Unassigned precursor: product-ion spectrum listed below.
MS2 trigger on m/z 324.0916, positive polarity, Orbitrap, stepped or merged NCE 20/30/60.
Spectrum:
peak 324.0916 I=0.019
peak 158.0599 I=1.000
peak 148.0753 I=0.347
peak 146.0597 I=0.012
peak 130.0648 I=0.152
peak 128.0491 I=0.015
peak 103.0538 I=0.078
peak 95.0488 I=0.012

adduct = [M+H]+
neutral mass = 323.0841
fragments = 158.0599 C10H8NO+; 130.0648 C9H8N+
formula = C16H13N5OS
groups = amide; benzene ring; indole; pyrazole; thiazole
smiles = Cn1ccc2c(C(=O)Nc3cn[nH]c3-c3nccs3)cccc21
